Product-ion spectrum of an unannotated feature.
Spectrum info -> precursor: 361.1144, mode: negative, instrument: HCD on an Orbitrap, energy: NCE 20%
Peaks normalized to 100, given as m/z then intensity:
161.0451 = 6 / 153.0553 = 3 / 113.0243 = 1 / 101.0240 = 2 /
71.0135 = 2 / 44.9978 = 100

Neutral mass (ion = [M+HCOO]-): 361.1144 - 44.9982 = 316.1162 Da.
The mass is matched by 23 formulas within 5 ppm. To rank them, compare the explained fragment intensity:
C9H17N8O3P +0.2 ppm, 100%
C10H17ClN8O2 -0.3 ppm, 100%
C14H20O8 +1.2 ppm, 100%
C15H24O3S2 -1.5 ppm, 100%
C15H16N4O4 -3.0 ppm, 100%
Result: C14H20O8 (+1.2 ppm, RDBE 5). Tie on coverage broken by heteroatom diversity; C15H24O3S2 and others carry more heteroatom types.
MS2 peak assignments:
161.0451 C6H9O5-, loss of C9H12O5
153.0553 C8H9O3-, loss of C7H12O7
44.9978 CHO2-, loss of C14H20O8
Substructure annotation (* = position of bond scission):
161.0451 *C1OC(CO)C(O)C(O)C1O
153.0553 *Oc1ccc(OC)c(OC)c1
Annotated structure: 3,4-Dimethoxyphenyl beta-D-glucoside (C14H20O8), COc1ccc(OC2OC(CO)C(O)C(O)C2O)cc1OC
Identify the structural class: Organic oxygen compounds > Organooxygen compounds > Carbohydrates and carbohydrate conjugates
